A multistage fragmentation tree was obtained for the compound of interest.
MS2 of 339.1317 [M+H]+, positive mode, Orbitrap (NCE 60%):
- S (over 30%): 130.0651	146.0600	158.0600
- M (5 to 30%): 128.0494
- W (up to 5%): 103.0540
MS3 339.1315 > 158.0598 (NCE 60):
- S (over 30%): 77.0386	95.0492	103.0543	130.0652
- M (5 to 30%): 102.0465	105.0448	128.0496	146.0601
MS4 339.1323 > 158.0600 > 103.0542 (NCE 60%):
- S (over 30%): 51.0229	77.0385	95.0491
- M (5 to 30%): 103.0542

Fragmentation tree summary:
C17H18F3N2O2+ -(C7H10F3NO)-> C10H8NO+ -(C2HNO)-> C8H7+
1. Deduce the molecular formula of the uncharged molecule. C17H17F3N2O2
2. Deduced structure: O=C(c1cnc2ccccc2c1)N1CCCC(O)(C(F)(F)F)CC1
